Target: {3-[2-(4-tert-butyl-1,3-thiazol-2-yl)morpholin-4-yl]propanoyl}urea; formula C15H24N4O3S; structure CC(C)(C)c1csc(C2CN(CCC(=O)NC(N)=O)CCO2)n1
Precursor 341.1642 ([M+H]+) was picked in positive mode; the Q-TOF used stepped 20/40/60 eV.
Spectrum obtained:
# large
169.062,324.139
# medium
168.085,239.122
# small
143.082,153.061,298.159,341.165
